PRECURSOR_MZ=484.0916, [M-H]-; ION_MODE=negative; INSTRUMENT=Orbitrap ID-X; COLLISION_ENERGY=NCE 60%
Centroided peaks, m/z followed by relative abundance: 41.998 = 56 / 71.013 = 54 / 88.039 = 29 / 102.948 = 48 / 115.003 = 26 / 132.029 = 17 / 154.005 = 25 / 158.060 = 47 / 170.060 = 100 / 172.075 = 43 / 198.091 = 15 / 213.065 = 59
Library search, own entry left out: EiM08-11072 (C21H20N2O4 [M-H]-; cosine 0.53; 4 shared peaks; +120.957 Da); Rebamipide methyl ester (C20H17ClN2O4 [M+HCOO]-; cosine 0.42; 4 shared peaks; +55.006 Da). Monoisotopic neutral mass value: 485.0990. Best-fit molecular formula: C23H20ClN3O7. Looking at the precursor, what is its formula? C23H19ClN3O7-. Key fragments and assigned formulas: 41.998 CNO-. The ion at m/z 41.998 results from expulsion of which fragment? C22H19ClN2O6. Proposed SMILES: c12ccccc1[nH]c(=O)cc2CC(NC(=O)c1ccc(Cl)cc1)C(=O)NC(CC(=O)O)C(=O)O.
